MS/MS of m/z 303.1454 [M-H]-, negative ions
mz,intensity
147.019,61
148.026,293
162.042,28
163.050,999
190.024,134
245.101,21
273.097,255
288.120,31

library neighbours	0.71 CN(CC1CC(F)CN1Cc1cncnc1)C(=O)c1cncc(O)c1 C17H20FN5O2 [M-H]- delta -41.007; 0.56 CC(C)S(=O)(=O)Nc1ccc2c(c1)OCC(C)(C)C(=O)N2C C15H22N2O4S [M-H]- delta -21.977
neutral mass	304.1535
formula	C15H20N4O3
fragments	288.120 C14H16N4O3-; 273.097 C13H13N4O3-
smiles	N(c1nc(=O)c(C(C)(C)C)n[nH]1)c1cc(OC)ccc1OC
instrument	Orbitrap ID-X
collision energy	45% (normalized)
